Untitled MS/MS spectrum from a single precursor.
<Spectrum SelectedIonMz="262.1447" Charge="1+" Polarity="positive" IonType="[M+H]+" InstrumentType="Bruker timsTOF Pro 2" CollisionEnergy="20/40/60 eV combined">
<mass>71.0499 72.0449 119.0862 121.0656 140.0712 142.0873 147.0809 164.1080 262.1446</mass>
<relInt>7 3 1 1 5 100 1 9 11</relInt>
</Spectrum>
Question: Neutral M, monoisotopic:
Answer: 261.1365
Question: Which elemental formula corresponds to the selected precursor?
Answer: C15H20NO3+
Question: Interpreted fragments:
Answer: 164.1080 C10H14NO+; 142.0873 C7H12NO2+; 140.0712 C7H10NO2+; 71.0499 C4H7O+
Question: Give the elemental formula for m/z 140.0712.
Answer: C7H10NO2+
Question: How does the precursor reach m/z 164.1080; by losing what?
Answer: C5H6O2
Question: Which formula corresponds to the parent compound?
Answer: C15H19NO3
Question: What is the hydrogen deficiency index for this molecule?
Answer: 7
Question: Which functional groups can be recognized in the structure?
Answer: amide, benzene ring
Question: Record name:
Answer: 7-methyl-4-[(2S)-oxolane-2-carbonyl]-2,3,4,5-tetrahydro-1,4-benzoxazepine
Question: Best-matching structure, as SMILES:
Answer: Cc1ccc2c(c1)CN(C(=O)C1CCCO1)CCO2
